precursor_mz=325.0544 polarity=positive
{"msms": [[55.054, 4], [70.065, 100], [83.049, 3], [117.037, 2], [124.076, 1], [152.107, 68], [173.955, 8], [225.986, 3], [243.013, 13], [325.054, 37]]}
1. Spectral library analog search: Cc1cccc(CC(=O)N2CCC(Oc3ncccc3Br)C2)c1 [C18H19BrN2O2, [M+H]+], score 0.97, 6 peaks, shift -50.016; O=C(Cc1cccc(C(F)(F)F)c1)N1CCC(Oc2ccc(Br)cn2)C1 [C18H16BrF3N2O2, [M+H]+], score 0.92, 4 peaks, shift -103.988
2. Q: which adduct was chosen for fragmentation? [M+H]+
3. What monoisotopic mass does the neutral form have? 324.0473
4. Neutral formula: C14H17BrN2O2
5. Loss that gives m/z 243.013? C5H6O
6. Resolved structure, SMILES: O=C(C1CCC1)N1CCC(Oc2ccc(Br)cn2)C1
7. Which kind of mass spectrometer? Orbitrap ID-X
8. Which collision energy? NCE 20%
